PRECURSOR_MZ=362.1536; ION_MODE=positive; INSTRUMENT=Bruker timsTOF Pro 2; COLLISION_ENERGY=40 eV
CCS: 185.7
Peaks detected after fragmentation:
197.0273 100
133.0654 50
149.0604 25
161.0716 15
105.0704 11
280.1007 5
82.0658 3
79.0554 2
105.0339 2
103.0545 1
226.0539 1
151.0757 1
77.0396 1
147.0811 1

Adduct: [M+H]+
Formula: C18H23N3O3S
Rdbe: 9
Groups: sulfonamide, benzene ring, piperidine, pyrazole
Smiles: Cc1cnn(C2CCCN(S(=O)(=O)c3ccc4c(c3)CCCO4)C2)c1
